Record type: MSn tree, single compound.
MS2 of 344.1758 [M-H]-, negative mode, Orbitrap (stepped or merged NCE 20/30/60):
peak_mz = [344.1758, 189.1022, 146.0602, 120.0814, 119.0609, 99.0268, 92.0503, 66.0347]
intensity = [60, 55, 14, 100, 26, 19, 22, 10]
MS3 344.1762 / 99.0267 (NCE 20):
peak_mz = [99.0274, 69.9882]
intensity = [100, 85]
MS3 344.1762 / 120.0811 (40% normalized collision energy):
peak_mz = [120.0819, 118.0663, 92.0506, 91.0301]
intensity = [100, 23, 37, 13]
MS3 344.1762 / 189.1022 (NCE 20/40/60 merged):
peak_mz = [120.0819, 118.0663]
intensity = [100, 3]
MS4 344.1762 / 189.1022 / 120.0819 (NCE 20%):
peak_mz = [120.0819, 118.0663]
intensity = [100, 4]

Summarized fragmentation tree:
C22H22N3O-, minus C14H12N2O gives C8H10N-
C22H22N3O-, minus C11H9N gives C11H13N2O-, minus C3H3NO gives C8H10N-
Give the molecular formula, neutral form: C22H23N3O. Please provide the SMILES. Cc1ccc(NC(=O)N2CCn3cccc3C2c2ccccc2)cc1C.
